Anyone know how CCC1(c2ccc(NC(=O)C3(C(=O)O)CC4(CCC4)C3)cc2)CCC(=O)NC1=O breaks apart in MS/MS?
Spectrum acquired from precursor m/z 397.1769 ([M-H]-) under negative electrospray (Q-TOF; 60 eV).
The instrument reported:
abundant: 202.075 [C11H10N2O2-] | less abundant: 160.065,188.108 [C12H14NO-] | low abundance: 131.037,159.069 [C10H9NO-],231.113 [C13H15N2O2-]
